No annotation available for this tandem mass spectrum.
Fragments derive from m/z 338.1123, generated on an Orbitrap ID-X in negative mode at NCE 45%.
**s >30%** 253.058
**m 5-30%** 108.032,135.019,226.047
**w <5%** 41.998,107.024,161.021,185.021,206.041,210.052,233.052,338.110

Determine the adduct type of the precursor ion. [M-H]-. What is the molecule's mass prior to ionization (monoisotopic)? 339.1195. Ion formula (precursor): C16H15F3N3O2-. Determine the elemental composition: C16H16F3N3O2. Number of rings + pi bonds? 9. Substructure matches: amide; primary amine; benzene ring; pyridine; trifluoromethyl. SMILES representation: CC(N)CC(=O)Nc1ccc(Oc2ccc(C(F)(F)F)cc2)nc1.
